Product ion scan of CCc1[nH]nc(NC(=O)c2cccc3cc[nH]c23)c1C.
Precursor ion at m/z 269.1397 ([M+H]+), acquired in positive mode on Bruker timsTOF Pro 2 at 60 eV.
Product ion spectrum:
	81.0447 -> 2
	89.0387 -> 37
	96.0560 -> 2
	97.0637 -> 2
	98.0714 -> 6
	116.0498 -> 100
	126.1027 -> 6
	144.0448 -> 6
